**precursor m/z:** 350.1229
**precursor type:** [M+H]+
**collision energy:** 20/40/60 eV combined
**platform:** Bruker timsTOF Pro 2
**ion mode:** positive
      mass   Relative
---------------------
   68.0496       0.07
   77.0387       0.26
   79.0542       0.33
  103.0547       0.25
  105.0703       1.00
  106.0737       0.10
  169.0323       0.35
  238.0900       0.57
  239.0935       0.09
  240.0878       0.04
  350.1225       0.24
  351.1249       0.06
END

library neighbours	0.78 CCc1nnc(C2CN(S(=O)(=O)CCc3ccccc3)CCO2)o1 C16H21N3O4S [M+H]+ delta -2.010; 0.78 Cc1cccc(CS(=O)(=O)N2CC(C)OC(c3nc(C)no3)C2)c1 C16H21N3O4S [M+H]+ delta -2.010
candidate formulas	C18H20FNO3S (+2.4 ppm), C11H24ClNO9 (+4.8 ppm), C12H21Cl2N7O (-8.1 ppm), C15H22Cl2FN3O (+9.2 ppm); 79 CHNOPSFCl formulas within 10 ppm
formula	C18H20FNO3S
diagnostic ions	77.0387 = phenyl
smiles	CCc1cccc(S(=O)(=O)N2CCC(Oc3ccccc3F)C2)c1
